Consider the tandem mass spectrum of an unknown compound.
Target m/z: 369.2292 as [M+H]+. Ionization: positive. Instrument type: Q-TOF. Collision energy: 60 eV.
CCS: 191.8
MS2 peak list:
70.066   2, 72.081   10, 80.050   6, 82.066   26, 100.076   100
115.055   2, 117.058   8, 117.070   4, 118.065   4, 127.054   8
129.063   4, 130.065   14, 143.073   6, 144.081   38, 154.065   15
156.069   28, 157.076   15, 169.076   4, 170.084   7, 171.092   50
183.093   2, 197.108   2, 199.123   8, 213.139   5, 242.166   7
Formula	C21H28N4O2
Rdbe	10
Groups	amide; secondary amine; benzene ring; morpholine; pyrazole
Smiles	CC1OCCNC1C(=O)N1Cc2cnn(-c3ccccc3)c2CC(C)(C)C1
